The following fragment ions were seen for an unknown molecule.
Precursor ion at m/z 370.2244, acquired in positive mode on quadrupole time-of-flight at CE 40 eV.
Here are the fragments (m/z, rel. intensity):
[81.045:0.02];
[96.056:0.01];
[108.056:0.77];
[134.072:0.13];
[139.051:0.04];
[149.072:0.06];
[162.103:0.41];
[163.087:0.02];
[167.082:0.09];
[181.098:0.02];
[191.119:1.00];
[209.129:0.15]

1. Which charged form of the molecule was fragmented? [M+H]+
2. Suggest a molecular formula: C20H27N5O2
3. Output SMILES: CCCN(CC)c1ccc(C(=O)OC2CCN(c3cccnn3)CC2)cn1
